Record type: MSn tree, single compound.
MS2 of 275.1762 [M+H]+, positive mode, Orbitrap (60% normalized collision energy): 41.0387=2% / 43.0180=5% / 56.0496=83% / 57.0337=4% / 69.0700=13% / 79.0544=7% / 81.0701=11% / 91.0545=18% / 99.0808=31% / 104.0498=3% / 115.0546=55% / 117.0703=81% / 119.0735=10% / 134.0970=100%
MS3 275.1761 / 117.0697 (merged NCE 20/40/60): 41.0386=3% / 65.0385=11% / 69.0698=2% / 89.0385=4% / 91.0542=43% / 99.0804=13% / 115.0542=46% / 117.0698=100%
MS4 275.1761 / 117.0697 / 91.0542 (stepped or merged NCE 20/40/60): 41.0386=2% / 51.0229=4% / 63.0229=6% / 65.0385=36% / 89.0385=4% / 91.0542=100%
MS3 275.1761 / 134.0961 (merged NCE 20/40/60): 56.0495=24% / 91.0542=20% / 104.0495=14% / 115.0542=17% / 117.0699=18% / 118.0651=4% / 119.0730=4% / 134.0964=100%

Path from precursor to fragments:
C16H23N2O2+, minus C7H14N2O2 gives C9H9+, minus C2H2 gives C7H7+
C16H23N2O2+, minus C7H11NO2 gives C9H12N+
Proposed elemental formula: C16H22N2O2. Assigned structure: O=C(NCC1CCOCC1)NC1(c2ccccc2)CC1.
